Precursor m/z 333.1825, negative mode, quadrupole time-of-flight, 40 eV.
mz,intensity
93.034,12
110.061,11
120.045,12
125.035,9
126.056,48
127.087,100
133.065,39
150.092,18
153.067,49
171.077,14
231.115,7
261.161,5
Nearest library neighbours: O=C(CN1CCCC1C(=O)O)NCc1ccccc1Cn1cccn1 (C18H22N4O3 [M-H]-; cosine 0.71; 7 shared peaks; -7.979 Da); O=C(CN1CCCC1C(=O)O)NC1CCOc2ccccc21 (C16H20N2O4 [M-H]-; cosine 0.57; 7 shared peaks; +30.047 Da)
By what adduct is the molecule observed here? [M-H]-
Provide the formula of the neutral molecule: C18H26N2O4
Connectivity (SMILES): CCOc1ccccc1C(CC)NC(=O)CN1CCCC1C(=O)O
